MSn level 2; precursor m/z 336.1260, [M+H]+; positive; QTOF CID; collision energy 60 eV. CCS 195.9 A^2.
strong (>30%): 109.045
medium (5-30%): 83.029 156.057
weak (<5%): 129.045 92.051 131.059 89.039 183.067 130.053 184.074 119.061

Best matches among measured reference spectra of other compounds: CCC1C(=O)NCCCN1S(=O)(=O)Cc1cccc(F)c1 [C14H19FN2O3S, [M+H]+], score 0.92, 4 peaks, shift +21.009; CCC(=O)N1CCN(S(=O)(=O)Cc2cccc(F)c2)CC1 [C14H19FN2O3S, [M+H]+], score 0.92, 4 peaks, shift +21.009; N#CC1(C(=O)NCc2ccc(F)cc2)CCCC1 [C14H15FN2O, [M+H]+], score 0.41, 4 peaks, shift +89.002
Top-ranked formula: C18H14FN5O
Product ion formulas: 109.045 C7H6F+
What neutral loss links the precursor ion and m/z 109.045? C11H9N5O
Resolved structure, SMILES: N#Cc1cnn(-c2ccc(C(=O)NCc3ccc(F)cc3)cc2)c1N
Name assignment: 4-(5-amino-4-cyano-1H-pyrazol-1-yl)-N-[(4-fluorophenyl)methyl]benzamide
